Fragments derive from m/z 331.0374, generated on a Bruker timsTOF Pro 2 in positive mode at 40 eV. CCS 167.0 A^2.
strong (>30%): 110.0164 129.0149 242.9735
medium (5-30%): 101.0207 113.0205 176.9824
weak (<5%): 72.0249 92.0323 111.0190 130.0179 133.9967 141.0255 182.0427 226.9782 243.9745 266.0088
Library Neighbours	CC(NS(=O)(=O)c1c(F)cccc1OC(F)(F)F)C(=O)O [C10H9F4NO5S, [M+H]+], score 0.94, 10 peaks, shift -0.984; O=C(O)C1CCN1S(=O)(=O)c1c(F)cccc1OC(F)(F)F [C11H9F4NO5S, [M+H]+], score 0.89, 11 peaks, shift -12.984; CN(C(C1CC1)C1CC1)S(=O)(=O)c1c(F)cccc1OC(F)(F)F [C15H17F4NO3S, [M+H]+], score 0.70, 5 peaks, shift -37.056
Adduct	[M+H]+
Candidate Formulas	C9H11N6O4PS (+0.3 ppm), C10H10F4N2O4S (+1.2 ppm), C14H16FO2PS2 (-3.7 ppm), C14H2F4N6 (+7.3 ppm), C10H11ClF4N4S (-8.4 ppm); 113 CHNOPSFCl formulas within 10 ppm
Formula	C10H10F4N2O4S
Precursor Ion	C10H11F4N2O4S+
Fragments	266.0088 C9H7F3NO3S+, 242.9735 C7H3F4O3S+, 110.0164 C6H3FO+
Smiles	CC(NS(=O)(=O)c1c(F)cccc1OC(F)(F)F)C(N)=O
Name	2-[2-fluoro-6-(trifluoromethoxy)benzenesulfonamido]propanamide
